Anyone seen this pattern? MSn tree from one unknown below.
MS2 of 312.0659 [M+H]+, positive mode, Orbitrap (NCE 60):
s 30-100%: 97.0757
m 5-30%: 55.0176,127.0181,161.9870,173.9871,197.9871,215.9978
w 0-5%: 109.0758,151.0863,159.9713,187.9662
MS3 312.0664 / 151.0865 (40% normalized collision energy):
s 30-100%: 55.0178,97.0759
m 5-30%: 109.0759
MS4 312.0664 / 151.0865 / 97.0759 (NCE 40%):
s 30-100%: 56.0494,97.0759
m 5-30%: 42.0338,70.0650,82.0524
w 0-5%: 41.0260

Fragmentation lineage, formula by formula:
C14H16Cl2N3O+, minus C6H5Cl2N gives C8H11N2O+, minus C3H2O gives C5H9N2+
Question: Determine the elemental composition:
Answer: C14H15Cl2N3O
Question: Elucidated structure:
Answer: Cc1cc(C)n(CCC(=O)Nc2cc(Cl)cc(Cl)c2)n1
